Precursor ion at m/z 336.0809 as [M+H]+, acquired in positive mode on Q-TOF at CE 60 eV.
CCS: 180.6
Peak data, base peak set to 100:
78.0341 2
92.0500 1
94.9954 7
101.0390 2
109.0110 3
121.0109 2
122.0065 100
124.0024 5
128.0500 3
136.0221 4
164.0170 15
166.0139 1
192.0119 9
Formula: C18H13N3O2S
Smiles: O=C1CSc2ccc(C(=O)Nc3cccc4cccnc34)cc2N1
Name: 3-oxo-N-(quinolin-8-yl)-3,4-dihydro-2H-1,4-benzothiazine-6-carboxamide
